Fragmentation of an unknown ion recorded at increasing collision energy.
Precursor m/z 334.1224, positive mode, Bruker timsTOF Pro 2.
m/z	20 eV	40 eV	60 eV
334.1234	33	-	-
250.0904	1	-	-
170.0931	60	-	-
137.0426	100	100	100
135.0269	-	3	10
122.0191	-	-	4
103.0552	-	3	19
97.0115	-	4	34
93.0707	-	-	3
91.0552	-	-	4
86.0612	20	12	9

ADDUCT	[M+H]+
FRAGMENTS	170.0931 C7H12N3O2+; 137.0426 C8H9S+; 135.0269 C8H7S+; 97.0115 C5H5S+; 86.0612 C4H8NO+
FORMULA	C16H19N3O3S
SMILES	Cc1noc(C2CC(O)CN2C(=O)C2CCCc3sccc32)n1
